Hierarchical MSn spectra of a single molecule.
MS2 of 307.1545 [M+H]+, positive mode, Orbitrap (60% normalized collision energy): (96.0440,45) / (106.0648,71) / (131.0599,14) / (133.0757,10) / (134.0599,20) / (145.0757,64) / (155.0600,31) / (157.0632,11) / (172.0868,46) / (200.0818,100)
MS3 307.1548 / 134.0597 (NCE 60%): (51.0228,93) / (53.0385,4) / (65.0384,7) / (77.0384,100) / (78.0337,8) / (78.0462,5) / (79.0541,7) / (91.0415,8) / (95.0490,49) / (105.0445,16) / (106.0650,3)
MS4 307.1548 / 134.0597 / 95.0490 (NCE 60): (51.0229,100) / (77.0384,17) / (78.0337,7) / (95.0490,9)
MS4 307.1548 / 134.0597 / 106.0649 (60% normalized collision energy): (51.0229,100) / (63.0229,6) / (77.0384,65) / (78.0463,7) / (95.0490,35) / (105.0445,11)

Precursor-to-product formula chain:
C18H19N4O+, minus C10H11N3 gives C8H8NO+, minus C2HN gives C6H7O+
C18H19N4O+, minus C10H11N3 gives C8H8NO+, minus CO gives C7H8N+
Question: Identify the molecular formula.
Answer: C18H18N4O
Question: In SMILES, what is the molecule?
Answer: CCc1c(C(=O)N(C)c2ccccc2)cnn1-c1ccccn1
